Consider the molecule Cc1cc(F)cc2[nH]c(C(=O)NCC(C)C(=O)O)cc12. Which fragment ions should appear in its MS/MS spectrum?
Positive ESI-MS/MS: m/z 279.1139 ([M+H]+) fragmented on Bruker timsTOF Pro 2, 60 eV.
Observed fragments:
75.0229 = 5; 95.0290 = 3; 101.0387 = 17; 121.0453 = 100; 148.0565 = 17; 176.0511 = 5
